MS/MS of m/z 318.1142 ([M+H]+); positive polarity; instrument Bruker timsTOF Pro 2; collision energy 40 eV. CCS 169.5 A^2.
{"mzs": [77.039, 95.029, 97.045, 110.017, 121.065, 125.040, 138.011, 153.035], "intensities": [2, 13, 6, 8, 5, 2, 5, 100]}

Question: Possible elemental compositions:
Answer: C10H16FN7O2S (-0.3 ppm), C17H16FNO4 (+1.9 ppm), C11H17FN5O3P (+5.1 ppm), C7H18Cl2FN9 (+7.2 ppm); 53 CHNOPSFCl formulas within 10 ppm
Question: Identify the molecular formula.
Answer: C17H16FNO4
Question: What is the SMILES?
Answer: COC(=O)C(NC(=O)c1cc(F)ccc1OC)c1ccccc1
Question: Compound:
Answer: methyl 2-[(5-fluoro-2-methoxyphenyl)formamido]-2-phenylacetate
